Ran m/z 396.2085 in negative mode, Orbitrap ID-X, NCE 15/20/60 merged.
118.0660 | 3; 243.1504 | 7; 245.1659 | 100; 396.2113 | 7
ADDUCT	[M-H]-
FORMULA	C23H28FN3O2
FRAGMENTS	245.1659 C15H21N2O-, 243.1504 C15H19N2O-
RDBE	11
GROUPS	amide; urea; benzene ring; piperidine; aryl fluoride
NAME	N1-(3-FLUORO-4-METHYLPHENYL)-4-METHYL-N4-[(4-METHYLPHENYL)METHYL]PIPERIDINE-1,4-DICARBOXAMIDE
SMILES	Cc1ccc(CNC(=O)C2(C)CCN(C(=O)Nc3ccc(C)c(F)c3)CC2)cc1
